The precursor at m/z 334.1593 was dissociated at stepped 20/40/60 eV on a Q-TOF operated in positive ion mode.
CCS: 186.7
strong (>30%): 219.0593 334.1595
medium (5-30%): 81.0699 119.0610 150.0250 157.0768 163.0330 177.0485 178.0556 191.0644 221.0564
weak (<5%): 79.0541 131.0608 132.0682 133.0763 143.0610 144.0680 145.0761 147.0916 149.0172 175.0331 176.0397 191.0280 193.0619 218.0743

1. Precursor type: [M+H]+
2. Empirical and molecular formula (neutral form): C17H23N3O2S
3. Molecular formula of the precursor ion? C17H24N3O2S+
4. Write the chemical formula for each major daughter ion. 219.0593 C11H11N2OS+, 191.0644 C10H11N2S+, 177.0485 C9H9N2S+, 163.0330 C8H7N2S+, 119.0610 C7H7N2+
5. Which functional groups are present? amide; alcohol; thioether; benzene ring; imidazole
6. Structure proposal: CCn1c(SCC(=O)NC2CCC(O)CC2)nc2ccccc21
